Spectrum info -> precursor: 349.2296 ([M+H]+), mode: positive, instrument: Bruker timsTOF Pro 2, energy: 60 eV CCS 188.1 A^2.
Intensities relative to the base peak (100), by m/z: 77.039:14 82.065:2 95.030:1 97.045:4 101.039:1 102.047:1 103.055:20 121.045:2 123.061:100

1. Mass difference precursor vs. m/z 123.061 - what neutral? C12H22N2O2
2. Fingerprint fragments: 77.039 = phenyl
3. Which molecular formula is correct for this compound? C20H29FN2O2
4. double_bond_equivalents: 7
5. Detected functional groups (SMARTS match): amide, tertiary amine, benzene ring, piperidine, morpholine, aryl fluoride
6. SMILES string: c1cc(CN2CCC(C(=O)N3CC(C)OC(C)C3)CC2)c(C)cc1F
